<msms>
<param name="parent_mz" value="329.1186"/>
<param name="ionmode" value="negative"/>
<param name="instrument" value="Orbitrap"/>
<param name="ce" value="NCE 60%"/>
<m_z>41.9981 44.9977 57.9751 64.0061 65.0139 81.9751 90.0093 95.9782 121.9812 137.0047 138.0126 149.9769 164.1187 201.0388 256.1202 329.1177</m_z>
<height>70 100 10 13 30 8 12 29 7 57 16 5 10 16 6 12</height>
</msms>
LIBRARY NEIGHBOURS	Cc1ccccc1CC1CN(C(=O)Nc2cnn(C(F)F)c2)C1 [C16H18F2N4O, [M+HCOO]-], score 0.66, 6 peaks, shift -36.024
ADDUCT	[M-H]-
FORMULA	C15H18N6OS
FRAGMENTS	164.1187 C9H14N3-, 138.0126 C5H4N3S-, 65.0139 C3HN2-, 64.0061 C3N2-, 41.9981 CNO-
SMILES	n1cc(C2CCN(C(=O)Nc3snc(C)c3C#N)CC2)cn1C
